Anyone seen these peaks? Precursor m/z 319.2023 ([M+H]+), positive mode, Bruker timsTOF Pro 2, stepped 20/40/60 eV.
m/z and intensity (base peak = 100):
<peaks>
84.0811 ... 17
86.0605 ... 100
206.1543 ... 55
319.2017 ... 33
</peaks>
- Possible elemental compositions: C18H26N2O3 (+2.1 ppm), C13H27ClN6O (+4.8 ppm), C16H23FN6 (-5.7 ppm); 17 CHNOPSFCl formulas within 10 ppm
- What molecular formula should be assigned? C18H26N2O3
- Can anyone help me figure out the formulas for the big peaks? 206.1543 C13H20NO+; 86.0605 C4H8NO+; 84.0811 C5H10N+
- Annotated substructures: amide, secondary amine, benzene ring, piperidine, morpholine
- Translate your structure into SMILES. Cc1cccc(C)c1OC1CCN(C(=O)C2COCCN2)CC1
